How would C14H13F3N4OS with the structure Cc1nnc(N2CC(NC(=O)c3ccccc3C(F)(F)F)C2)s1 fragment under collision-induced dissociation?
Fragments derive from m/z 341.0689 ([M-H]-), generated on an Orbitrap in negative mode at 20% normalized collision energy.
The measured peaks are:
strong (>30%): 145.026 195.034 341.068
medium (5-30%): 41.998 57.975 167.039
weak (<5%): 168.026 189.016
